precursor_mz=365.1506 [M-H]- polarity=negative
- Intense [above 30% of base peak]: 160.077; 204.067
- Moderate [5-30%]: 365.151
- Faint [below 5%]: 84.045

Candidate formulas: C21H22N2O4 (-0.2 ppm), C8H25Cl2FN10O (+1.3 ppm), C15H27ClN2O6 (+5.8 ppm), C14H27N2O7P (+6.3 ppm); 80 CHNOPSFCl formulas within 10 ppm
Assigned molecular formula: C21H22N2O4
SMILES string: CC(NC(=O)COC(=O)c1cccc(N2CCCC2=O)c1)c1ccccc1
Instrument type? Bruker timsTOF Pro 2
Collision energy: stepped 20/40/60 eV
Collision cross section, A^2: 187.2
